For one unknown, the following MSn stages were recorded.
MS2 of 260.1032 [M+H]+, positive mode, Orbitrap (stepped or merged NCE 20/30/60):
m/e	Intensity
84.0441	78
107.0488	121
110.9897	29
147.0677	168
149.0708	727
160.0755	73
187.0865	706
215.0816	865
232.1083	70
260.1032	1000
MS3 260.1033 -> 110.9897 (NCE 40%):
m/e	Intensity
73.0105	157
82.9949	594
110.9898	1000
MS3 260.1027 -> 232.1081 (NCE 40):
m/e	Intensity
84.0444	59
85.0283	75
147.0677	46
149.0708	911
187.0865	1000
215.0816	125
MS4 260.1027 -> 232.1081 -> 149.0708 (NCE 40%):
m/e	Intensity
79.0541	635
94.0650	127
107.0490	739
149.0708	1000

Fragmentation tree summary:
C13H14N3O3+ -(CO)-> C12H14N3O2+ -(C4H5NO)-> C8H9N2O+
Which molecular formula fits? C13H13N3O3. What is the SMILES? Cc1ccc2oc(NC3CCC(=O)NC3=O)nc2c1.
